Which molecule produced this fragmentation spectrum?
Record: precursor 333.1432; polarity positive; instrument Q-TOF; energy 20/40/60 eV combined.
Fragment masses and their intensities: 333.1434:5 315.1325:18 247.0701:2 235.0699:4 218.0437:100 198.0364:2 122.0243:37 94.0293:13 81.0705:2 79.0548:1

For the [M+H]+ case the neutral comes to 333.1432 - 1.0073 = 332.1359 Da.
A 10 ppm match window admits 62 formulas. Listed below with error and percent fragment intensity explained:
C10H17FN8O4 +0.7 ppm, 100%
C15H19F3N2O3 +3.5 ppm, 100%
C13H16N8O3 +4.2 ppm, 100%
Fragment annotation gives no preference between C15H19F3N2O3 and C13H16N8O3; C15H19F3N2O3 is the formula (+3.5 ppm, RDBE 6).
Major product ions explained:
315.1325 C15H18F3N2O2+, loss of water (H2O)
235.0699 C9H10F3N2O2+, loss of C6H10O
218.0437 C9H7F3NO2+, loss of C6H13NO
94.0293 C5H4NO+, loss of C10H16F3NO2
Which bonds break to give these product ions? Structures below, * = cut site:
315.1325 *CC1(CNC(=O)c2cccnc2OC(C)C(F)(F)F)CCC1
235.0699 *NC(=O)c1cccnc1OC(C)C(F)(F)F
218.0437 *C(=O)c1cccnc1OC(C)C(F)(F)F
94.0293 *Oc1ncccc1*
ID: CC(Oc1ncccc1C(=O)NCC1(CO)CCC1)C(F)(F)F  FORMULA: C15H19F3N2O3
